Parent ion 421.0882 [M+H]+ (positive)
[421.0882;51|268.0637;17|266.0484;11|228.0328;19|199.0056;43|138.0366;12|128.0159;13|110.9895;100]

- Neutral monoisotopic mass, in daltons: 420.0814
- Formula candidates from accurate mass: C19H20N2O5S2 (-1.0 ppm), C13H16F4N2O9 (+4.1 ppm), C15H13F5N6OS (+4.2 ppm); 143 CHNOPSFCl formulas within 5 ppm
- Which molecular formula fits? C19H20N2O5S2
- Fragment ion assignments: 268.0637 C12H14NO4S+; 199.0056 C8H7O4S+; 138.0366 C7H8NS+; 128.0159 C5H6NOS+; 110.9895 C5H3OS+
- Seeing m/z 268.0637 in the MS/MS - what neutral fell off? C7H7NOS
- Anyone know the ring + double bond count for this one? 11
- Structure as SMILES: O=C(NC1CC2CC1CN2S(=O)(=O)c1ccc2c(c1)OCCO2)c1cccs1
- Which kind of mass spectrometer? Orbitrap ID-X
- Energy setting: 30% (normalized)
